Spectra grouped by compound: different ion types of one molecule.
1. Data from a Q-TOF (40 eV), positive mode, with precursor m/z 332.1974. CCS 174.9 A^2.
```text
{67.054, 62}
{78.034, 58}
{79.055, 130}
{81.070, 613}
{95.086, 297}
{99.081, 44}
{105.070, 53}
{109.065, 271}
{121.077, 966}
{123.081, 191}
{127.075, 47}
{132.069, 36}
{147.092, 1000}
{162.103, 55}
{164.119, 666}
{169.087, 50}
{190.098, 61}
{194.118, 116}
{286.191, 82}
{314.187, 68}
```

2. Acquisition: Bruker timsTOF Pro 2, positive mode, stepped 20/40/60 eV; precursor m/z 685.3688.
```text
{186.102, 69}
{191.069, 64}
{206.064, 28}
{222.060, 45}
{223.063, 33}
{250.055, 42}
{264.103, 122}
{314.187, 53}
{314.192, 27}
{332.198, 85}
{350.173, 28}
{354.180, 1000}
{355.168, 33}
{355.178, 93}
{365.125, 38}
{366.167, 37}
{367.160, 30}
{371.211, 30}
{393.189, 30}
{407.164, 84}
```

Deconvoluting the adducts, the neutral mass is 331.1901 from 332.1974 as [M+H]+; 331.1898 from 685.3688 as [2M+Na]+.
{"formula": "C18H25N3O3", "fragments": "from the [2M+Na]+ precursor, 354.180 C18H25N3NaO3+; 314.187 C18H24N3O2+; 191.069 C11H11O3+; 186.102 C11H12N3+", "smiles": "O=C(O)CC1(CC(=O)N2CCN(c3ccccn3)CC2)CCCC1", "name": "2-(1-{2-oxo-2-[4-(pyridin-2-yl)piperazin-1-yl]ethyl}cyclopentyl)acetic acid"}
